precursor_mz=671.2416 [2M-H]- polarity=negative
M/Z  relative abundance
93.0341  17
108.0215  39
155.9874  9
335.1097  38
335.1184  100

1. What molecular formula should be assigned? C15H20N4O3S
2. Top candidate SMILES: COc1ccccc1S(=O)(=O)N1CCC(c2n[nH]c(C)n2)CC1
3. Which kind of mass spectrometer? Bruker timsTOF Pro 2
4. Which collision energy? 60 eV
5. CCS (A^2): 239.4
